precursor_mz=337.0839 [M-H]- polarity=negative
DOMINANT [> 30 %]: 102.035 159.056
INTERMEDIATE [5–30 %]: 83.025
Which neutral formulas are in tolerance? C11H14N8O3S (+0.6 ppm), C18H14N2O5 (+2.7 ppm), C15H24ClFOS2 (-8.7 ppm); 95 CHNOPSFCl formulas within 10 ppm. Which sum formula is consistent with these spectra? C18H14N2O5. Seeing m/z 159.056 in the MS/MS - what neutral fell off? C9H6O4. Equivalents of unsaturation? 13. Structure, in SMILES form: c1cc(C(=O)O)ccc1COC(=O)c1ccc(-c2nnc(C)o2)cc1. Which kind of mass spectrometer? Bruker timsTOF Pro 2. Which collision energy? 60 eV. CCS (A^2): 199.3.
